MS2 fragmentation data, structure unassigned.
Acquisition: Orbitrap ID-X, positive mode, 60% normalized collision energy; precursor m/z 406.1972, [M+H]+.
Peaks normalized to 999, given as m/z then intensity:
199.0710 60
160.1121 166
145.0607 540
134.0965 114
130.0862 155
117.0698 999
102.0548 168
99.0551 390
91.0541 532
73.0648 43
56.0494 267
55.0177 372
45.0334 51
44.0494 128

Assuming [M+H]+, subtracting the adduct gives 406.1972 - 1.0073 = 405.1899 Da for the neutral.
We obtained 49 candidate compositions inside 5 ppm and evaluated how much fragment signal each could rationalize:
C20H27N3O6 -0.2 ppm, 100%
C13H27N9O4S -1.8 ppm, 100%
C15H28ClN7O4 +2.0 ppm, 100%
C14H28N7O5P +2.4 ppm, 100%
C17H28FN3O7 -3.0 ppm, 100%
Coverage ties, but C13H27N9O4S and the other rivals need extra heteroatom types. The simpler C20H27N3O6 is right (-0.2 ppm; RDBE 9).
MS2 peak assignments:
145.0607 C5H9N2O3+, loss of C15H19NO3
117.0698 C9H9+, loss of C11H19N3O6
99.0551 C4H7N2O+, loss of C16H21NO5
91.0541 C7H7+, loss of C13H21N3O6; benzyl/tropylium
55.0177 C3H3O+, loss of C17H25N3O5
Possible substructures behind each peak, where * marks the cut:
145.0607 *N1C(=O)N(C)CC1C(=O)O
117.0698 *C(*)CCc1ccccc1
99.0551 *C1CN(C)C(=O)N1*
91.0541 *Cc1ccccc1
Final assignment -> imidapril, C20H27N3O6, CCOC(=O)C(CCc1ccccc1)NC(C)C(=O)N1C(=O)N(C)CC1C(=O)O
Which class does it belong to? Carboxylic acids and derivatives / Amino acids, peptides, and analogues
